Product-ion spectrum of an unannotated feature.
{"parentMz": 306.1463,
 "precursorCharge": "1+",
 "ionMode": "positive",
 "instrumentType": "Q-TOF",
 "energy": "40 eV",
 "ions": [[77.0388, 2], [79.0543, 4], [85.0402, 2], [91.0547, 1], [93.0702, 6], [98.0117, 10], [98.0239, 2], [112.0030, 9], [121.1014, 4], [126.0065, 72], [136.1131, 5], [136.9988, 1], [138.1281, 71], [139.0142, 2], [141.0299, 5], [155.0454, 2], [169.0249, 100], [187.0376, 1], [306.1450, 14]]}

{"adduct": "[M+H]+", "formula": "C15H19N3O4", "smiles": "COc1c(C(=O)N2CC3C4CCC(C4)C3C2)[nH]c(=O)[nH]c1=O"}
